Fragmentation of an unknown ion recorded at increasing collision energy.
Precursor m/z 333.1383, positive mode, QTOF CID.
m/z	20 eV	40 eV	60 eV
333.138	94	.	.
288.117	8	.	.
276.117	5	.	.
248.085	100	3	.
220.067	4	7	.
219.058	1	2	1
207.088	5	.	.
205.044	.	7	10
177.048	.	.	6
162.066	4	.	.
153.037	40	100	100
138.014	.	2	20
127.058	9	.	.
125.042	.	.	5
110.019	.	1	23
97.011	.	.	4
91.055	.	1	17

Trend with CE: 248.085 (C12H14N3OS+) dominant early, 153.037 (C8H9OS+) dominant late.
Which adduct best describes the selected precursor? [M+H]+. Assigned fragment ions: 248.085 C12H14N3OS+; 205.044 C10H9N2OS+; 153.037 C8H9OS+; 110.019 C6H6S+. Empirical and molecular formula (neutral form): C16H20N4O2S. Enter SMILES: CCc1sc(C(=O)Nc2cnn(CC(=O)NC3CC3)c2)cc1C. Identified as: N-{1-[(cyclopropylcarbamoyl)methyl]-1H-pyrazol-4-yl}-5-ethyl-4-methylthiophene-2-carboxamide.
